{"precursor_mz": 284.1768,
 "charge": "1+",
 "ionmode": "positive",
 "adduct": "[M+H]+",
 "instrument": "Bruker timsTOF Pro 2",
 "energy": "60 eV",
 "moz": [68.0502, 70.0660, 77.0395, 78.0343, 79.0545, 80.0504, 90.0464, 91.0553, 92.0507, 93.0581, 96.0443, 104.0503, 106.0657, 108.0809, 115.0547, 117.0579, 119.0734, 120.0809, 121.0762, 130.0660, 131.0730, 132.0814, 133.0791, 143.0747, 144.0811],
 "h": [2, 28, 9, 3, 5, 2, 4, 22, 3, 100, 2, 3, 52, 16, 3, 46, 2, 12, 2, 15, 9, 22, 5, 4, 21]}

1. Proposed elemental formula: C17H21N3O
2. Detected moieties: amide; aniline nitrogen; nitrile; benzene ring; pyrrolidine
3. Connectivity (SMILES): CN(c1ccccc1)C1CCN(C(=O)CC2(C#N)CC2)C1
4. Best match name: 1-(2-{3-[methyl(phenyl)amino]pyrrolidin-1-yl}-2-oxoethyl)cyclopropane-1-carbonitrile
